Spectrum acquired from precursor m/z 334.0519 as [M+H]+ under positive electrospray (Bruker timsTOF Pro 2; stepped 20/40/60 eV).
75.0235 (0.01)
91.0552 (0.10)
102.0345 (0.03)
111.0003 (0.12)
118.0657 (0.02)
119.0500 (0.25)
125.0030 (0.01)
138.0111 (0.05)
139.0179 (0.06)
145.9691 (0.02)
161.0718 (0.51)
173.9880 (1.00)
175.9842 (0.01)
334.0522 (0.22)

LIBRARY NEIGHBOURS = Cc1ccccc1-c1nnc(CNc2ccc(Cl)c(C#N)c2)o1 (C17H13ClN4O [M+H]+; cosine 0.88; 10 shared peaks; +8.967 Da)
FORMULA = C16H13Cl2N3O
FRAGMENTS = 173.9880 C7H6Cl2N+; 161.0718 C9H9N2O+; 138.0111 C7H5ClN+; 111.0003 C6H4Cl+; 102.0345 C7H4N+; 91.0552 C7H7+
SMILES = Cc1ccccc1-c1nnc(CNc2cc(Cl)ccc2Cl)o1
NAME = 2,5-dichloro-N-{[5-(2-methylphenyl)-1,3,4-oxadiazol-2-yl]methyl}aniline
